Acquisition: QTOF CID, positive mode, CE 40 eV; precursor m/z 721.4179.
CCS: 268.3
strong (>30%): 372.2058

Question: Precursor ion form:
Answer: [2M+Na]+
Question: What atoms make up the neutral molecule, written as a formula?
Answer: C22H27N3O
